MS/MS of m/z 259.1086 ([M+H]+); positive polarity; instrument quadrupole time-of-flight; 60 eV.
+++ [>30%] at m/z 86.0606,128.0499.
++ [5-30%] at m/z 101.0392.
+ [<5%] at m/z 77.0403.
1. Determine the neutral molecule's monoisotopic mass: 258.1004
2. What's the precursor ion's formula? C14H15N2O3+
3. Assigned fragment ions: 128.0499 C9H6N+; 86.0606 C4H8NO+
4. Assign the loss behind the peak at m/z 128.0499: C5H9NO3
5. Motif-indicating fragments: 77.0403 = phenyl
6. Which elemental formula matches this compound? C14H14N2O3
7. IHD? 9
8. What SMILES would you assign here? NC(=O)CCCOC(=O)c1nccc2ccccc12
